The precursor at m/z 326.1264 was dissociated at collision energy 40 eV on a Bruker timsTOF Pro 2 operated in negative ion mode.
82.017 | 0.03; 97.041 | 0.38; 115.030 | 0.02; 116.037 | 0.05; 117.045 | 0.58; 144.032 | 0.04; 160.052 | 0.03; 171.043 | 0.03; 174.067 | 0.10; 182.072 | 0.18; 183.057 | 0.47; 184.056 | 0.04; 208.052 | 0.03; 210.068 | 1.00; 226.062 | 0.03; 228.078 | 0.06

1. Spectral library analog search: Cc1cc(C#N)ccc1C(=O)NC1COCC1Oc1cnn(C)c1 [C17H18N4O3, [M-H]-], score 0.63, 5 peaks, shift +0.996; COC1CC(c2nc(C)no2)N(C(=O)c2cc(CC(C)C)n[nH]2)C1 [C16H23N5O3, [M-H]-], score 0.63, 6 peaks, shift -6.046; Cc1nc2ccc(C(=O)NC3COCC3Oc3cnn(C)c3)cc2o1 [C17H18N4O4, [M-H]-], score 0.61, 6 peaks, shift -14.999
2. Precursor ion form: [M-H]-
3. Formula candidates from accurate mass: C16H17N5O3 (+1.6 ppm), C10H19F2N5O5 (-5.3 ppm), C16H20ClF2N3 (+7.0 ppm), C12H23ClFN3O4 (-7.4 ppm), C9H22N5O6P (+8.9 ppm); 41 CHNOPSFCl formulas within 10 ppm
4. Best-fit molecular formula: C16H17N5O3
5. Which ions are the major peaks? 228.078 C12H10N3O2-; 210.068 C12H8N3O-; 183.057 C11H7N2O-; 182.072 C11H8N3-; 174.067 C9H8N3O-; 160.052 C8H6N3O-; 117.045 C7H5N2-; 97.041 C4H5N2O-
6. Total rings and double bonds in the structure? 11
7. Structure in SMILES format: Cn1cc(OC2CN(C(=O)c3cccc4cn[nH]c34)CC2O)cn1
